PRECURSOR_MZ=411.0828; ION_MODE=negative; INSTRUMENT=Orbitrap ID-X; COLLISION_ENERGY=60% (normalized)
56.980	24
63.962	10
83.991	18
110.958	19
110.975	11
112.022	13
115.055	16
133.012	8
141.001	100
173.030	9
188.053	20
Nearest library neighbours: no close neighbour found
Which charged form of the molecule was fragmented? [M-H]-
Formulas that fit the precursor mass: C21H17FN2O4S (+1.9 ppm), C13H16N8O6S (-3.1 ppm), C21H20N2O3S2 (-3.5 ppm); 126 CHNOPSFCl formulas within 5 ppm
What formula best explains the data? C21H20N2O3S2
Which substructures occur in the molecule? amide, sulfonamide, benzene ring, thiophene
Elucidated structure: CN(c1ccsc1C(=O)Nc1ccc2c(c1)CCC2)S(=O)(=O)c1ccccc1
